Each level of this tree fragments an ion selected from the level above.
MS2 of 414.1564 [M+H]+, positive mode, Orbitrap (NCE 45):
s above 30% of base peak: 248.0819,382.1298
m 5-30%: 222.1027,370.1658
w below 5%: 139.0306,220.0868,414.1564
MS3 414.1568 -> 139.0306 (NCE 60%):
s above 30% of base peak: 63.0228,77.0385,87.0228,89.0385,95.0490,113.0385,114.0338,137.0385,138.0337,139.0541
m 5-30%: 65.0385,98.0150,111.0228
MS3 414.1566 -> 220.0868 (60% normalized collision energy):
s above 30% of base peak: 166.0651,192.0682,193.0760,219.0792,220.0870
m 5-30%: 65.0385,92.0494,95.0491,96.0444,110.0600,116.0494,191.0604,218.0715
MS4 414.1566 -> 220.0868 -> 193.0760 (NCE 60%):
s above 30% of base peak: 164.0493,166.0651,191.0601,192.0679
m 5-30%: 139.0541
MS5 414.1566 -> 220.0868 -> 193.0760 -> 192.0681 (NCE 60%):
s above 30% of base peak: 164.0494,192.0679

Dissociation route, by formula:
C23H20N5O3+ -(C9H10N2O3)-> C14H10N3+ -(CHN)-> C13H9N2+ -(H)-> C13H8N2+
1. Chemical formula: C23H19N5O3
2. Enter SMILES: COC(=O)Nc1ccc(NC(=O)c2cn(-c3ccccc3)nc2-c2cccnc2)cc1
